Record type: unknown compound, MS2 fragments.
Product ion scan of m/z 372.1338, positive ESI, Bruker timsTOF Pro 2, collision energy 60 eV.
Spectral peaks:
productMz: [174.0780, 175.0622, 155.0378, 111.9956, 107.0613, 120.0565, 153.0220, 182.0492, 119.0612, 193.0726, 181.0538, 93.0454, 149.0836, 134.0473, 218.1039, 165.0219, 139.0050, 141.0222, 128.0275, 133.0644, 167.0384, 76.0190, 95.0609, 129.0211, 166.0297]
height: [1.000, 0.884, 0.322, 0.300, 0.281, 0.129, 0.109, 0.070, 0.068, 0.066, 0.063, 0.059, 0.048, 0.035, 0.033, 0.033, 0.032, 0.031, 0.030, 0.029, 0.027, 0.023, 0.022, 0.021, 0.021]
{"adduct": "[M+H]+", "formula": "C17H18ClN7O", "smiles": "Cc1cc(C)n2nc(C(=O)N3CCN(c4ccc(Cl)cn4)CC3)nc2n1", "name": "1-(5-chloropyridin-2-yl)-4-{5,7-dimethyl-[1,2,4]triazolo[1,5-a]pyrimidine-2-carbonyl}piperazine"}
